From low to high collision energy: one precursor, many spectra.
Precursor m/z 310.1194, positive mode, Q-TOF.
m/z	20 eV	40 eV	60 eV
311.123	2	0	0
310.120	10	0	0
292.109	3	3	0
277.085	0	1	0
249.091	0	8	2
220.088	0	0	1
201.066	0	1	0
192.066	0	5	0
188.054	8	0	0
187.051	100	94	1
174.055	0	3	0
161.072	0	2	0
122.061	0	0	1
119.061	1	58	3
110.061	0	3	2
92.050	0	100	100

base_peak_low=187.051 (C10H7N2O2+); base_peak_high=92.050 (C6H6N+)
{"adduct": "[M+H]+", "formula": "C17H15N3O3", "smiles": "COc1ccc(NC(=O)c2cnc3c(C)cccn3c2=O)cc1"}
